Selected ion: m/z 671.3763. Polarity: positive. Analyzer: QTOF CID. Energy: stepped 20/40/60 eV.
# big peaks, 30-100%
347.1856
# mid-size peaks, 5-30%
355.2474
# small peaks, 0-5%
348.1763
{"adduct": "[2M+Na]+", "neutral_mass": "324.1950", "formula": "C19H24N4O", "precursor_ion": "C38H48N8NaO2+"}
